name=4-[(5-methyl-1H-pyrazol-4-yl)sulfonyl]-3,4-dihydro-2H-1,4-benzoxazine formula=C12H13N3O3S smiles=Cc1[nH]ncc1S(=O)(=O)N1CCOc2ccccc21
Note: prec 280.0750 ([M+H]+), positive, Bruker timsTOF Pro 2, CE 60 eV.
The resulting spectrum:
tall, above 30% of base peak | 79.0545 81.0453 82.0533 83.0608 120.0449
medium, 5-30% | 77.0386 89.0373 107.0675 130.0659 134.0620 157.0777
Ion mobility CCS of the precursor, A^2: 160.9
